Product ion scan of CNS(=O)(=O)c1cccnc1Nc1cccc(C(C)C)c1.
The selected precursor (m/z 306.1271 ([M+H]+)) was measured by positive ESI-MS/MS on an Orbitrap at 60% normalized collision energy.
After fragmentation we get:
strong (>30%): 169.076
medium (5-30%): 168.068 184.063 185.071 187.032 195.092 211.087 215.028 227.118 233.038
weak (<5%): 41.039 43.054
